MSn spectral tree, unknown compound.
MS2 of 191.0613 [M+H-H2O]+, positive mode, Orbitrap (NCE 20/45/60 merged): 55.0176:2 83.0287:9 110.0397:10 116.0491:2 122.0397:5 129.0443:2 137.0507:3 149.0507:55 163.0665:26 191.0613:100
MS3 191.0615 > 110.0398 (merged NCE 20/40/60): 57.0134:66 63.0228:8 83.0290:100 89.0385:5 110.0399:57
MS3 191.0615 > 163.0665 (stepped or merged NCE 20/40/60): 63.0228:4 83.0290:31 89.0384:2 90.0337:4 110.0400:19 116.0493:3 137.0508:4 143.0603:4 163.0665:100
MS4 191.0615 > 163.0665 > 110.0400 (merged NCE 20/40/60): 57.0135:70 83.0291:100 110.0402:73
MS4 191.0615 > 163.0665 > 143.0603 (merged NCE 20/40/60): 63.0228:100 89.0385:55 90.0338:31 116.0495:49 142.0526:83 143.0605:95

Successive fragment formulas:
C10H8FN2O+ -(CO)-> C9H8FN2+ -(C3H3N)-> C6H5FN+
C10H8FN2O+ -(CO)-> C9H8FN2+ -(FH)-> C9H7N2+
Which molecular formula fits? C10H9FN2O2
Best-matching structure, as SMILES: O=C(O)CCc1nc2c(F)cccc2[nH]1
